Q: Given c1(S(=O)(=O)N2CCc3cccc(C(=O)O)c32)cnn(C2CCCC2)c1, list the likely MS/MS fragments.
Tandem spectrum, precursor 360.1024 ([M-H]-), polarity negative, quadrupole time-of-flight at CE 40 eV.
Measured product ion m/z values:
+++ (over 30%): 135.0927 [C8H11N2-],199.0542 [C8H11N2O2S-],316.1121 [C16H18N3O2S-]
++ (5 to 30%): 107.0734,116.0510 [C8H6N-],215.0499,248.0495 [C11H10N3O2S-]
+ (up to 5%): 101.9648,102.9730 [C2HNO2S-],117.0594 [C8H7N-],129.9847 [C3H2N2O2S-],171.0346 [C7H9NO2S-],184.0873,221.0371,289.1021
